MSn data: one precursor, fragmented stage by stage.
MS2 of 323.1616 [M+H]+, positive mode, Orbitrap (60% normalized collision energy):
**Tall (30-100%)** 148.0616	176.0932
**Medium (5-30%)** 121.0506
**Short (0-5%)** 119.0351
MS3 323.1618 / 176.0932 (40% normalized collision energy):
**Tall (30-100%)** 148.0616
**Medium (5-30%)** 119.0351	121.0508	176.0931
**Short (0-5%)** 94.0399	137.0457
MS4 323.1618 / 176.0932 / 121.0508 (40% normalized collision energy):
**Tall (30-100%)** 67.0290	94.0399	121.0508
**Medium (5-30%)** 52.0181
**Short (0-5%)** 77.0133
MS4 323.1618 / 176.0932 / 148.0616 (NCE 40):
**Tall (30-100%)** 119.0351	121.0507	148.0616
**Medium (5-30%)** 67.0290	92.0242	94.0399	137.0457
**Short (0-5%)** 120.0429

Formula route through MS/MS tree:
C17H19N6O+, minus C9H9NO gives C8H10N5+, minus C3H5N gives C5H5N4+
C17H19N6O+, minus C9H9NO gives C8H10N5+, minus C2H4 gives C6H6N5+
{"formula": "C17H18N6O", "smiles": "CCn1cnc2c(NCC(=O)N3CCc4ccccc43)ncnc21"}
